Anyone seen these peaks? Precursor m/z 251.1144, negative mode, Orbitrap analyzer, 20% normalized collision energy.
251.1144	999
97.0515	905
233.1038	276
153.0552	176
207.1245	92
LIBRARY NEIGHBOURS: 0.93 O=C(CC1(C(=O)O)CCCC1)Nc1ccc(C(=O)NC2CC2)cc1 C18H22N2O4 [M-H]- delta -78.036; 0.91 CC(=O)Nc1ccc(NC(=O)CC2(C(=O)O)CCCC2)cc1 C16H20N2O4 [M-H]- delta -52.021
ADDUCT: [M-H]-
FORMULA: C11H16N4O3
FRAGMENTS: 233.1038 C11H13N4O2-, 207.1245 C10H15N4O-, 153.0552 C8H9O3-, 97.0515 C3H5N4-
NEUTRAL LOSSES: H2O (water) to 233.1038; CO2 (carbon dioxide) to 207.1245
SMILES: O=C(Nc1n[nH]c(C)n1)C1CCCC(C(=O)O)C1
